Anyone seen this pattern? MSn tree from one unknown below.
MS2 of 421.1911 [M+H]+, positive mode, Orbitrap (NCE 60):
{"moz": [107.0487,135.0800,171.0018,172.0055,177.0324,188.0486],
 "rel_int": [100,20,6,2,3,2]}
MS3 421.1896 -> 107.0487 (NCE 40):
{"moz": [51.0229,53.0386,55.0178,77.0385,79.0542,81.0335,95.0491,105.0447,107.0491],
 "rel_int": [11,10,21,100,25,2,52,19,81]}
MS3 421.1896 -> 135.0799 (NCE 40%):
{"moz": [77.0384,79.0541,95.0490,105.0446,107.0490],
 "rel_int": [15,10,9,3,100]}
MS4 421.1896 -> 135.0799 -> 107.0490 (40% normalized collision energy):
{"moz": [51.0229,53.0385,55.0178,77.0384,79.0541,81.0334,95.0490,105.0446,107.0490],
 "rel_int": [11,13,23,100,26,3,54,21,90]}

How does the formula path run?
C20H29N4O4S+ -(C13H22N4O3S)-> C7H7O+
C20H29N4O4S+ -(C11H18N4O3S)-> C9H11O+ -(C2H4)-> C7H7O+
{"formula": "C20H28N4O4S", "name": "N-[(4-ETHOXYPHENYL)METHYL]-1-[(1-ETHYL-1H-IMIDAZOL-4-YL)SULFONYL]PIPERIDINE-4-CARBOXAMIDE", "smiles": "CCOc1ccc(CNC(=O)C2CCN(S(=O)(=O)c3cn(CC)cn3)CC2)cc1"}
